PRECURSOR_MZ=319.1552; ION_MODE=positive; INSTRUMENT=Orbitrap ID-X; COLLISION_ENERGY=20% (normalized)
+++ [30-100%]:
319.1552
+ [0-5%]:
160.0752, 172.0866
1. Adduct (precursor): [M+H]+
2. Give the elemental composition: C19H18N4O
3. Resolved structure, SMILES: O=c1cccc2n1CC1CC2CN(c2cnc3ccccc3n2)C1
